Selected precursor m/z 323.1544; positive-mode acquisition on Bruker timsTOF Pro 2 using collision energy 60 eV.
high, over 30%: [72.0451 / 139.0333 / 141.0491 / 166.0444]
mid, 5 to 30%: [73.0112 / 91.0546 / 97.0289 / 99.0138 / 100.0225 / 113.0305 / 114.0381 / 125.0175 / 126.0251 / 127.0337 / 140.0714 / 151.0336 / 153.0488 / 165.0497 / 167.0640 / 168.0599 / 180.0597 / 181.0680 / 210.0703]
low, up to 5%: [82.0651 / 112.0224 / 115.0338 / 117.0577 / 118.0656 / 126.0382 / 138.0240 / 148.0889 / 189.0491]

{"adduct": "[M+H]+", "formula": "C15H22N4O2S", "groups": "amide, piperazine, thiazole", "smiles": "CN(C)C(=O)C1(C(=O)N2CCN(c3ncc(C)s3)CC2)CC1"}
